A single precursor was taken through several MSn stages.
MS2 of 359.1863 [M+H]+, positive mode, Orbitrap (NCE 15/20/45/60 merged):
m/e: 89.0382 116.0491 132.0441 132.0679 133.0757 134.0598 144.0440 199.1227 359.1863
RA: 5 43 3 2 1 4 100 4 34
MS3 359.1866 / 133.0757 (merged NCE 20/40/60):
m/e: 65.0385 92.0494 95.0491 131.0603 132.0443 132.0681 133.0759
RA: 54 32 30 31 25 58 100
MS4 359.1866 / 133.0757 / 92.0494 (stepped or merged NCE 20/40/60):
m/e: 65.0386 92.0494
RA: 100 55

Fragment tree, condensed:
C22H23N4O+, minus C14H14N2O gives C8H9N2+, minus C2H3N gives C6H6N+
What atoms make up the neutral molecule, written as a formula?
C22H22N4O
Structure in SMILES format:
Cc1cc(C#N)ccc1C(=O)N1CCC(Cc2nc3ccccc3[nH]2)CC1
Library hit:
4-{4-[(1H-1,3-benzodiazol-2-yl)methyl]piperidine-1-carbonyl}-3-methylbenzonitrile
